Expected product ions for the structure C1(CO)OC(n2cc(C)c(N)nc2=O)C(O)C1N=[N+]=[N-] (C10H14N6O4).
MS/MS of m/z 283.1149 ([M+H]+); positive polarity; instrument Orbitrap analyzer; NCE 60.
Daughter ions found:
mz,intensity
56.049,23
83.060,72
108.055,53
109.040,112
126.066,999
